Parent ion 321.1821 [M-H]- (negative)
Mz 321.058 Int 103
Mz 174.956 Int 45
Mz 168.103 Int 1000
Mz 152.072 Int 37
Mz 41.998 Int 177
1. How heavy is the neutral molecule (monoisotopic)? 322.1893
2. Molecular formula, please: C17H26N2O4
3. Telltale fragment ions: 41.998 = cyanate
4. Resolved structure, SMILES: COc1ccc(NC(=O)NCC(O)C2CCCCC2)c(OC)c1
5. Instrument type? Orbitrap ID-X
6. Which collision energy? NCE 20
